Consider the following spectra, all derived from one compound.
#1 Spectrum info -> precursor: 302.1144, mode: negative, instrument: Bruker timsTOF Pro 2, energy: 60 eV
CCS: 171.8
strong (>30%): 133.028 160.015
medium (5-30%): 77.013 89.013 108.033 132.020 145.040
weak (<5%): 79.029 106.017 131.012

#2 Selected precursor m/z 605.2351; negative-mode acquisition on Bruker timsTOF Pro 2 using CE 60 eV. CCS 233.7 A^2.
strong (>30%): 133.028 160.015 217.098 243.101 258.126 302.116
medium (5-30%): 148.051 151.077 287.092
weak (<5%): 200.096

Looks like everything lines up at 303.1217 from 302.1144 as [M-H]-; 303.1212 from 605.2351 as [2M-H]- neutral.
formula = C15H17N3O4
fragments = from the [M-H]- precursor, 160.015 C7H2N3O2-; 133.028 C8H5O2-; 132.020 C6H2N3O-; 89.013 C5HN2-
smiles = Cc1noc2ncc(NC(=O)C3CCCC(C(=O)O)C3)cc12
